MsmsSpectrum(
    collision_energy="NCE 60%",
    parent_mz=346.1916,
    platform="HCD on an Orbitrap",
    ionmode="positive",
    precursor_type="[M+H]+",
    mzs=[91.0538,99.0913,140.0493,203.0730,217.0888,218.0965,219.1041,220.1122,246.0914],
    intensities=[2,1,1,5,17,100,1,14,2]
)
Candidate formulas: C22H23N3O (+0.6 ppm), C9H22F3N9O2 (-1.5 ppm), C11H26ClF2N7O (-3.5 ppm), C20H28NO2P (-4.2 ppm), C9H28ClN9OS (+5.0 ppm); 20 CHNOPSFCl formulas within 5 ppm. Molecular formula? C22H23N3O. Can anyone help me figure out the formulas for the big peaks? 220.1122 C16H14N+; 218.0965 C16H12N+; 217.0888 C16H11N+; 203.0730 C15H9N+. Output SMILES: Cc1cccc(-c2cc(C(=O)N3CCN(C)CC3)c3ccccc3n2)c1.
